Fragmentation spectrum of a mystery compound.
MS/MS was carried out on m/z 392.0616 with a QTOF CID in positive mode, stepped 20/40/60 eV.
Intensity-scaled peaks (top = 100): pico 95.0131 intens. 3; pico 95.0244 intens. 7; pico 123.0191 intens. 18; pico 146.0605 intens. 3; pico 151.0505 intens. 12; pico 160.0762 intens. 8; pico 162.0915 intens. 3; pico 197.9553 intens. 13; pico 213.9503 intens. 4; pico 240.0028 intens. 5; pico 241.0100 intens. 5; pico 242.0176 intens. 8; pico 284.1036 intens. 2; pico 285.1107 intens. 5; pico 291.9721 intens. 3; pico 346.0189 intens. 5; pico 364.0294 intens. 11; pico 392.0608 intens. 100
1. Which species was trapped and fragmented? [M+H]+
2. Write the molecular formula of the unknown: C17H18BrN3O3
3. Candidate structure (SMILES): CCn1nc(C(=O)N2CC(C)(C)Oc3cc(Br)ccc32)ccc1=O
4. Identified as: 6-(7-bromo-2,2-dimethyl-3,4-dihydro-2H-1,4-benzoxazine-4-carbonyl)-2-ethyl-2,3-dihydropyridazin-3-one
